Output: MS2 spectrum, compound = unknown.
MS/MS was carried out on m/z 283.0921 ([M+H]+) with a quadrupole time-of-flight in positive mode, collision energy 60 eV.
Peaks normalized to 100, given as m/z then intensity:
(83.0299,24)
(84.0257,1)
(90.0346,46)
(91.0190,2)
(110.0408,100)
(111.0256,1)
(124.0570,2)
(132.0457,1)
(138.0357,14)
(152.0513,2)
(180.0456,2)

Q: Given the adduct [M+H]+, what is the neutral mass? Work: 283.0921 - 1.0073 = 282.0848 Da.
Accurate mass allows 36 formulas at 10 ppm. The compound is C13H15FN2O2S (+3.5 ppm, 7 rings plus double bonds).
Product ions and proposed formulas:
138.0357 C7H5FNO+, loss of C6H11NOS
110.0408 C6H5FN+, loss of C7H11NO2S
Fragmentation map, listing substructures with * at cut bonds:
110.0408 *Nc1cc(*)ccc1F
The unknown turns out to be N-[2-fluoro-5-(thiomorpholine-4-carbonyl)phenyl]acetamide; its formula is C13H15FN2O2S and its SMILES is CC(=O)Nc1cc(C(=O)N2CCSCC2)ccc1F.
